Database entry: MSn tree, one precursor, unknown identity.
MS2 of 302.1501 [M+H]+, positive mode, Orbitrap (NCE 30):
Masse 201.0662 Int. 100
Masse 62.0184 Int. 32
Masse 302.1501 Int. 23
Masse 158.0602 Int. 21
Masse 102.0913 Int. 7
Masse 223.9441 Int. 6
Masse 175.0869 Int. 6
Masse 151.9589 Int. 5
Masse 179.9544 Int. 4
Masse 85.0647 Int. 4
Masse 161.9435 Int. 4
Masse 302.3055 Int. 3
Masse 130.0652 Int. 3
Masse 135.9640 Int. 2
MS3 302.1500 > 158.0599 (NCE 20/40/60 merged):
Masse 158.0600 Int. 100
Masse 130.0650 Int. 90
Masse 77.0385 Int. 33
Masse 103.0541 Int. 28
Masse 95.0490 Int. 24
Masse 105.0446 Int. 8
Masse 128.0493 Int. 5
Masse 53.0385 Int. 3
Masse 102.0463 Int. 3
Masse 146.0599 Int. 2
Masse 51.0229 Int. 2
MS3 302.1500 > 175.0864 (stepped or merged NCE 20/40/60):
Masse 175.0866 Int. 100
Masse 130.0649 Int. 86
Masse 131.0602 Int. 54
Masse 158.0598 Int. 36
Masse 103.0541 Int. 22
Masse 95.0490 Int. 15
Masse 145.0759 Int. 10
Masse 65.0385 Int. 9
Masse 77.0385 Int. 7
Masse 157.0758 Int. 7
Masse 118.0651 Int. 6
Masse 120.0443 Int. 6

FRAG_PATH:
C16H20N3O3+ -(C6H12N2O2)-> C10H8NO+
C16H20N3O3+ -(C6H9NO2)-> C10H11N2O+
Q: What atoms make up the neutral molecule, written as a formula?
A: C16H19N3O3
Q: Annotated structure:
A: O=C(NCc1cccnc1-c1ccco1)NC1CCOCC1
